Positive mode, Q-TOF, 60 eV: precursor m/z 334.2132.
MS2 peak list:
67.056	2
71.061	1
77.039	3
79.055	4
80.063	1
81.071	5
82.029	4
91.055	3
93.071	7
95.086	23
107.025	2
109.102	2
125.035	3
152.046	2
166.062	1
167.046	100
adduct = [M+H]+
formula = C18H27N3O3
smiles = COc1ncnc(OC)c1C(=O)N1CC2(CCCCC2)C1C(C)C
